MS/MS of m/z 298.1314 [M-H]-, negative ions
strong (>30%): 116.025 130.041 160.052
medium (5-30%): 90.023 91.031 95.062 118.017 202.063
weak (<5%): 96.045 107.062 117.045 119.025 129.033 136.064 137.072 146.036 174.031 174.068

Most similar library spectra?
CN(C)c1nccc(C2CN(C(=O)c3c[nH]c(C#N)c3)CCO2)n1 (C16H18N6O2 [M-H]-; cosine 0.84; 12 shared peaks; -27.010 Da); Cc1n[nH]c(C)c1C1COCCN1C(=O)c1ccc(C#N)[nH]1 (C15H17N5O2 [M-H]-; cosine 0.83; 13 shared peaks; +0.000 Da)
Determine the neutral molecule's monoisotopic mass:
299.1382
Best-fit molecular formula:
C15H17N5O2
Looking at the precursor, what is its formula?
C15H16N5O2-
For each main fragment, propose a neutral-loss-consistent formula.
202.063 C10H8N3O2-; 174.031 C8H4N3O2-; 160.052 C8H6N3O-; 130.041 C7H4N3-; 116.025 C6H2N3-; 95.062 C5H7N2-; 91.031 C5H3N2-; 90.023 C5H2N2-
Give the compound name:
4-[3-(3,5-dimethyl-1H-pyrazol-4-yl)morpholine-4-carbonyl]-1H-pyrrole-2-carbonitrile
Annotated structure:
Cc1n[nH]c(C)c1C1COCCN1C(=O)c1c[nH]c(C#N)c1
Instrument:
Bruker timsTOF Pro 2
Energy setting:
40 eV
Collision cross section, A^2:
172.4
